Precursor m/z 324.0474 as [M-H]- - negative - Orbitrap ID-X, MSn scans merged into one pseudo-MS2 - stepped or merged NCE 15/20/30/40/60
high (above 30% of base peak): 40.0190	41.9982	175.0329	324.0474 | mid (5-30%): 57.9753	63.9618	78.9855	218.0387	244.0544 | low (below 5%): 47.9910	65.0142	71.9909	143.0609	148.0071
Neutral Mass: 325.0555
Precursor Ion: C13H14N3O3S2-
Fragments: 244.0544 C12H10N3OS-, 218.0387 C10H8N3OS-, 175.0329 C9H7N2S-, 78.9855 CH3O2S-, 63.9618 O2S-, 57.9753 CNS-, 41.9982 CNO-, 40.0190 C2H2N-
Formula: C13H15N3O3S2
Groups: sulfone, urea, benzene ring
Smiles: N(C(=O)NCCS(C)(=O)=O)c1cc(-c2ccccc2)ns1
Name: 3-(2-methanesulfonylethyl)-1-(3-phenyl-1,2-thiazol-5-yl)urea
